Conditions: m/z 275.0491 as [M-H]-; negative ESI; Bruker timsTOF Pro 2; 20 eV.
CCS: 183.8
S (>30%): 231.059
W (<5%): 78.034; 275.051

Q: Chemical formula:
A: C13H12N2O3S
Q: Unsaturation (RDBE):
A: 9
Q: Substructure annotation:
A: carboxylic acid; amide; pyridine; thiophene
Q: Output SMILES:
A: CC(NC(=O)c1ccc(C(=O)O)nc1)c1ccsc1
